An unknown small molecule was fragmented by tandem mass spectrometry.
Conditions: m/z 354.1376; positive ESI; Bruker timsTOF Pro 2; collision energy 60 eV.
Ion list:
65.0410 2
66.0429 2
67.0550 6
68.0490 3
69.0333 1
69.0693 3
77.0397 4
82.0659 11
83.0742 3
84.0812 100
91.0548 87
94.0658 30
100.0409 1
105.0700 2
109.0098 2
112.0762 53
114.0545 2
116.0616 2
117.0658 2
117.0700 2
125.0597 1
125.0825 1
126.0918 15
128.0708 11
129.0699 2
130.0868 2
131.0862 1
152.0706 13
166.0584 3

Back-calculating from [M+H]+, 354.1376 - 1.0073 yields a neutral mass of 353.1303 Da.
Formula: C17H23NO5S, +1.8 ppm, RDBE 7 (one of 67 candidates at 10 ppm).
The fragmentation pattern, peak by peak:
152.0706 C8H10NO2+, loss of C9H14O3S
128.0708 C6H10NO2+, loss of C11H14O3S
126.0918 C7H12NO+, loss of C10H12O4S
112.0762 C6H10NO+, loss of C11H14O4S
94.0658 C6H8N+, loss of C11H16O5S
91.0548 C7H7+, loss of C10H17NO5S; benzyl/tropylium
84.0812 C5H10N+, loss of C12H14O5S; tetrahydropyridinium (piperidine type)
82.0659 C5H8N+, loss of C12H16O5S
67.0550 C5H7+, loss of C12H17NO5S
Possible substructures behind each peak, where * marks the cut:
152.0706 *CC(=O)N1CCCC(C(*)=O)C1
128.0708 *N1CCCC(C(=O)O)C1
126.0918 *CC(=O)N1CCCC(*)C1
91.0548 *Cc1ccccc1
Spectrum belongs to 1-[2-(3-phenylpropanesulfonyl)acetyl]piperidine-3-carboxylic acid (C17H23NO5S); structure given as C(Cc1ccccc1)CS(=O)(=O)CC(=O)N1CCCC(C(=O)O)C1.
